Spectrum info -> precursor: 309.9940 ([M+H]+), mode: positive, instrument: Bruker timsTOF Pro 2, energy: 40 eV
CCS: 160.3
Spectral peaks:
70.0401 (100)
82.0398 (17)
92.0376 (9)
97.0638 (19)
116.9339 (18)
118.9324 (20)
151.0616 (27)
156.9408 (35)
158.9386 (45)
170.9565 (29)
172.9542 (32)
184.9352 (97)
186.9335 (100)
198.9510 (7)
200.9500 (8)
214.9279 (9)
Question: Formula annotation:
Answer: C10H8BrN5O2
Question: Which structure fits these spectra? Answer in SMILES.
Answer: c1ncn(CCc2nc(-c3ccc(Br)o3)no2)n1
Question: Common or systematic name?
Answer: 3-(5-bromofuran-2-yl)-5-[2-(1H-1,2,4-triazol-1-yl)ethyl]-1,2,4-oxadiazole
